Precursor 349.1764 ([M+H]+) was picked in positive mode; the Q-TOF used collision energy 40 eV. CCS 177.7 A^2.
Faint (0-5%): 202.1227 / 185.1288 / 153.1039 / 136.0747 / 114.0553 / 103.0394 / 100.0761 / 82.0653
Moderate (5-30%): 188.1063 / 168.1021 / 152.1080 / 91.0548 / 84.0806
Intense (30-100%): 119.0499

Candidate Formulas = C24H22F2 (+0.5 ppm), C18H24N2O5 (+1.7 ppm), C12H25N6O4P (+4.7 ppm), C15H28N2O5S (-8.0 ppm), C16H23F3N2O3 (+8.7 ppm); 54 CHNOPSFCl formulas within 10 ppm
Formula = C18H24N2O5
Groups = carboxylic acid; amide; methoxy; benzene ring; piperidine
Smiles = COC(C)(C(=O)O)C(=O)N1CCC(NC(=O)c2cccc(C)c2)CC1
